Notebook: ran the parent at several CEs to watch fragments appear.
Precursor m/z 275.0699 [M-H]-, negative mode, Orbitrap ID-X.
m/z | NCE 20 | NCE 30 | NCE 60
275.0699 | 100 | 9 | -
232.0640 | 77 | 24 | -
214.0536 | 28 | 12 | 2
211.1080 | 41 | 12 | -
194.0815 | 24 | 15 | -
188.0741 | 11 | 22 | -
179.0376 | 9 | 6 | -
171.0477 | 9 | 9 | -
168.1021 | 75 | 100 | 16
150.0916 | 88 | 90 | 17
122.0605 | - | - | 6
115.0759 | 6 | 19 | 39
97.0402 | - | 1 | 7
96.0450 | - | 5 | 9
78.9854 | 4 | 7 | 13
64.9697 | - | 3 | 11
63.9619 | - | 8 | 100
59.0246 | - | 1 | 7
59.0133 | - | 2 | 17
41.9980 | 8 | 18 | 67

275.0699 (C10H15N2O5S-) is most intense at low collision energy but is overtaken by 63.9619 (O2S-) at high collision energy.
{"fragments": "232.0640 C9H14NO4S-; 214.0536 C9H12NO3S-; 211.1080 C10H15N2O3-; 194.0815 C10H12NO3-; 188.0741 C8H14NO2S-; 168.1021 C9H14NO2-; 150.0916 C9H12NO-; 115.0759 C6H11O2-", "formula": "C10H16N2O5S", "smiles": "C(CCC(=O)O)CC1C2NC(=O)NC2CS1(=O)=O", "name": "Biotin sulfone"}
